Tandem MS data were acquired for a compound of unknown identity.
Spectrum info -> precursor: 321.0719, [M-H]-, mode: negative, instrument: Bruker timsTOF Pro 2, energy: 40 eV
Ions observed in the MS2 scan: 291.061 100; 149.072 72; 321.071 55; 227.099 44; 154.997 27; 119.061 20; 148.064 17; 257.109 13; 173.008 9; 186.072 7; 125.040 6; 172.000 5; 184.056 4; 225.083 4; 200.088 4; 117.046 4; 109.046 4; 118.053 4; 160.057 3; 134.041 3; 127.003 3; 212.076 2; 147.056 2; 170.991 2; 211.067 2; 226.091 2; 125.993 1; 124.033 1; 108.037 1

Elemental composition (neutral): C15H15FN2O3S
Propose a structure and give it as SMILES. Cc1ccc(F)cc1S(=O)(=O)Nc1cnc2c(c1)COCC2
